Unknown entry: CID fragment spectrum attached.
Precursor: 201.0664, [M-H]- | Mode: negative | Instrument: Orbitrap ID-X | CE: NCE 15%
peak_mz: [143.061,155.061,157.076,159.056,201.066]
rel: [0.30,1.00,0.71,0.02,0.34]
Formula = C11H10N2O2
Name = 2-(5-phenyl-1H-imidazol-1-yl)acetic acid
Smiles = O=C(O)Cn1cncc1-c1ccccc1
